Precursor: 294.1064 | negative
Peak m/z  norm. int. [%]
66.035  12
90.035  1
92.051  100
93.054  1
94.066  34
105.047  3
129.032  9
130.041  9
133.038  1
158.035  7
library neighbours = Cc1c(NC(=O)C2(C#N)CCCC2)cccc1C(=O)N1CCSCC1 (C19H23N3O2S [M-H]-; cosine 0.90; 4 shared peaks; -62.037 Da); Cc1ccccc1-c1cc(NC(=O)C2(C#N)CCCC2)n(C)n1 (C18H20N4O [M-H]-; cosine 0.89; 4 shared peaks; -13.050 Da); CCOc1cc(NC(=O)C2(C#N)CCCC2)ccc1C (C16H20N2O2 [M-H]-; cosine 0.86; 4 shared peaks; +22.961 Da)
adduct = [M-H]-
candidate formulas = C7H15F2N9S (-0.8 ppm), C14H15F2N3O2 (+1.5 ppm), C10H22N3O3PS (+5.9 ppm), C14H18FN3OS (-6.0 ppm), C12H14F5N3 (+9.8 ppm); 28 CHNOPSFCl formulas within 10 ppm
formula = C14H15F2N3O2
name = 1-cyano-N-[6-(2,2-difluoroethoxy)pyridin-2-yl]cyclopentane-1-carboxamide
smiles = N#CC1(C(=O)Nc2cccc(OCC(F)F)n2)CCCC1
instrument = Bruker timsTOF Pro 2
collision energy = 60 eV
ccs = 167.6
